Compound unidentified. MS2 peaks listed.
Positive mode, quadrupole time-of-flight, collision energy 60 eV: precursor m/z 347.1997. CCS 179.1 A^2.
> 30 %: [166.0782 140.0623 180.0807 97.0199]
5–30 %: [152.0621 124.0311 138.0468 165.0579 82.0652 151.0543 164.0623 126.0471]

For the [M+H]+ case the neutral comes to 347.1997 - 1.0073 = 346.1924 Da.
Candidates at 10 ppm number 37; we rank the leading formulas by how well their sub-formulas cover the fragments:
C17H23FN6O +2.0 ppm, 100%
C17H26N6S -4.5 ppm, 91%
C20H22N6 +5.3 ppm, 91%
C14H24F2N6O2 -1.3 ppm, 78%
Discriminating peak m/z 97.0199: C17H23FN6O explains as C4H2FN2+; C20H22N6 has no candidate.
With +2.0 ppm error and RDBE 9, C17H23FN6O fits the fragments better than the alternatives.
Consistent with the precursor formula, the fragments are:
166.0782 C8H9FN3+, loss of C9H15N3O
165.0579 C7H6FN4+, loss of C10H18N2O
164.0623 C8H7FN3+, loss of C9H17N3O
152.0621 C7H7FN3+, loss of C10H17N3O
140.0623 C6H7FN3+, loss of C11H17N3O
138.0468 C6H5FN3+, loss of C11H19N3O
124.0311 C5H3FN3+, loss of C12H21N3O
97.0199 C4H2FN2+, loss of C13H22N4O
82.0652 C5H8N+, loss of C12H16FN5O
Identification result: 5-fluoro-2-(4-{[(2R,3S)-2-(1-methyl-1H-pyrazol-5-yl)oxolan-3-yl]methyl}piperazin-1-yl)pyrimidine (C17H23FN6O) with SMILES Cn1nccc1C1OCCC1CN1CCN(c2ncc(F)cn2)CC1.
